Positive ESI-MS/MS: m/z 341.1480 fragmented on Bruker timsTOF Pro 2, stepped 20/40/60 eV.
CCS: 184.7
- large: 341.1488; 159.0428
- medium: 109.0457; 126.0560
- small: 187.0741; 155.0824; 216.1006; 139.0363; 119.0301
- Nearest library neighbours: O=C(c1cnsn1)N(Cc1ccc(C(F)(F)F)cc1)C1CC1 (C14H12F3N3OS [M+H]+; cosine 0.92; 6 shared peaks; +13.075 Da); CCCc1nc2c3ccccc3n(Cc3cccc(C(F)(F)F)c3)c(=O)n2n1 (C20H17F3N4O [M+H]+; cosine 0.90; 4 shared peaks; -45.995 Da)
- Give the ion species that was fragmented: [M+H]+
- Neutral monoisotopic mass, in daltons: 340.1399
- Formula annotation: C17H19F3N2O2
- Parent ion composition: C17H20F3N2O2+
- Connectivity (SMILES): CC(CN1CC(c2cc(CO)on2)C1)c1ccc(C(F)(F)F)cc1
- Compound: [3-(1-{2-[4-(trifluoromethyl)phenyl]propyl}azetidin-3-yl)-1,2-oxazol-5-yl]methanol
